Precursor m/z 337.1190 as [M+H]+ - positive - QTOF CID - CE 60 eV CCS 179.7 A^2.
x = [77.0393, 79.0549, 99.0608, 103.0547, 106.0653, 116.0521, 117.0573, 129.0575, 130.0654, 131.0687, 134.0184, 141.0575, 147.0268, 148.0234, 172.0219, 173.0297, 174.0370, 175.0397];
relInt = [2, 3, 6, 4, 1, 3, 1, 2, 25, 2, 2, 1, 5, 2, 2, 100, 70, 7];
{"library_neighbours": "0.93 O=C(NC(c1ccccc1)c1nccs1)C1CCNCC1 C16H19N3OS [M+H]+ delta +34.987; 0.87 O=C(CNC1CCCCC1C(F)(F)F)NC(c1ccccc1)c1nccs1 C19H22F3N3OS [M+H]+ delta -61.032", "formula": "C17H18F2N2OS", "precursor_ion": "C17H19F2N2OS+", "fragments": "174.0370 C10H8NS+; 173.0297 C10H7NS+; 130.0654 C9H8N+", "smiles": "O=C(NC(c1ccccc1)c1nccs1)C1CCC(F)(F)CC1", "name": "4,4-difluoro-N-[phenyl(1,3-thiazol-2-yl)methyl]cyclohexane-1-carboxamide"}
